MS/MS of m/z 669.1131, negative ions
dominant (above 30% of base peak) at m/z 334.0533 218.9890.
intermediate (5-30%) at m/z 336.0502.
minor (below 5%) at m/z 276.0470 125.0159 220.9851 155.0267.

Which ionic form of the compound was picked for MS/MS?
[2M-H]-
Neutral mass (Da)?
335.0594
Top-ranked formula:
C13H18ClNO5S
Ion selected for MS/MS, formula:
C26H35Cl2N2O10S2-
Fragment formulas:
276.0470 C11H15ClNO3S-; 218.9890 C8H8ClO3S-; 155.0267 C8H8ClO-; 125.0159 C7H6Cl-
Annotated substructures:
carboxylic acid, methoxy, sulfonamide, benzene ring, aryl chloride
What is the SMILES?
CCCN(CC(=O)O)S(=O)(=O)c1cc(Cl)c(OC)cc1C
Instrument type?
Bruker timsTOF Pro 2
CE:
stepped 20/40/60 eV
Collision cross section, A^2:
236.8
